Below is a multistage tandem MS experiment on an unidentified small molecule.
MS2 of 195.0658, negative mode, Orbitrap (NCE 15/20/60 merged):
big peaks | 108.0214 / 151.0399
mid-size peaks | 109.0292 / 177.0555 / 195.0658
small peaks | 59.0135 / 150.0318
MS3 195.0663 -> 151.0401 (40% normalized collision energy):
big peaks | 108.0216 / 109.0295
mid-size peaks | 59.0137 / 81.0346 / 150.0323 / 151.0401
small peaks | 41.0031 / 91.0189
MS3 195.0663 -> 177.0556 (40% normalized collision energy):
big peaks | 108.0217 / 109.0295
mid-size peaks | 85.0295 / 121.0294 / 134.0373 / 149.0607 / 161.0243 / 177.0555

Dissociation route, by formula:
C10H11O4- -(C2H4O)-> C8H7O3-
C10H11O4- -(H2O)-> C10H9O3-
Q: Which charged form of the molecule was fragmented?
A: [M-H]-
Q: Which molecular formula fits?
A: C10H12O4
Q: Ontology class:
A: Organic oxygen compounds > Organooxygen compounds > Carbonyl compounds
Q: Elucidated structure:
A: CC(O)CC(=O)c1cc(O)ccc1O
Q: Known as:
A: 1-(2,5-dihydroxyphenyl)-3-hydroxybutan-1-one
